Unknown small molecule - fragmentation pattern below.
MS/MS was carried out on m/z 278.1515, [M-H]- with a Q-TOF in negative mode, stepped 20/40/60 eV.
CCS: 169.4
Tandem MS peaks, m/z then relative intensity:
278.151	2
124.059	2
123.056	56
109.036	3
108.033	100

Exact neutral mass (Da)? 279.1583
Which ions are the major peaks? 123.056 C6H7N2O-, 108.033 C5H4N2O-
Write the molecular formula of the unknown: C14H21N3O3
Present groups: methoxy, urea, pyridine
Elucidated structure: n1cccc(NC(=O)NC2(CC)CCOCC2)c1OC
